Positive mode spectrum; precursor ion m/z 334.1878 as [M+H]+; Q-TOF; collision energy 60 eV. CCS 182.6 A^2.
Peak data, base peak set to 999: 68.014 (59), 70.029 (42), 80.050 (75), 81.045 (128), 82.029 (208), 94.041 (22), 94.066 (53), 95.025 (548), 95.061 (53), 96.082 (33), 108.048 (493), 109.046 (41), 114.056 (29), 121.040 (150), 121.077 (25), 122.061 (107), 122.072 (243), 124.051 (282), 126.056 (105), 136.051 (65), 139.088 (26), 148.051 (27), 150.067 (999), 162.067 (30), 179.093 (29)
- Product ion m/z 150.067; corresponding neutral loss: C9H16N2O2
- What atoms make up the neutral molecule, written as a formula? C16H23N5O3
- Functional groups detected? amide; lactam; aniline nitrogen; pyrimidine
- In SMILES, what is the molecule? N1(C2CN(c3nccc(OC(C)C)n3)C2)CC(C(=O)NC)CC1=O
- Compound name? N-methyl-5-oxo-1-{1-[4-(propan-2-yloxy)pyrimidin-2-yl]azetidin-3-yl}pyrrolidine-3-carboxamide
